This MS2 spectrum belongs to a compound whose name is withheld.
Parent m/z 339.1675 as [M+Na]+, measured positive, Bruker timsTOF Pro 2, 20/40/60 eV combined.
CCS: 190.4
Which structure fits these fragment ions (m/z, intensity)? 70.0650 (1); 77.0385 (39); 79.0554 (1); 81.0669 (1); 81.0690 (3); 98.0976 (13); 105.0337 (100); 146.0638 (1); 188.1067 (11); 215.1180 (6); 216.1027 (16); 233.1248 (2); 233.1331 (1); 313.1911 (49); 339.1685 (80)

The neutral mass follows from [M+Na]+ as 339.1675 - 22.9892 = 316.1783 Da.
Candidates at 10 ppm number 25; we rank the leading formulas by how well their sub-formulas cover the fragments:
C18H24N2O3 -1.3 ppm, 79%
C11H24N8OS -3.5 ppm, 79%
C14H20N8O +7.2 ppm, 79%
Coverage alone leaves C18H24N2O3 and C14H20N8O tied. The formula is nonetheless C18H24N2O3 (-1.3 ppm, RDBE 8).
What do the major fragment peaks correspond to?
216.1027 C13H14NO2+, loss of C5H10NNaO
188.1067 C12H14NO+, loss of C6H10NNaO2
105.0337 C7H5O+, loss of C11H19N2NaO2; benzoyl
98.0976 C6H12N+, loss of C12H12NNaO3
77.0385 C6H5+, loss of C12H19N2NaO3; phenyl
Result: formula C18H24N2O3, SMILES COc1ccc(C(=O)NC2CCC(=O)NC2(C)C)cc1C1CC1
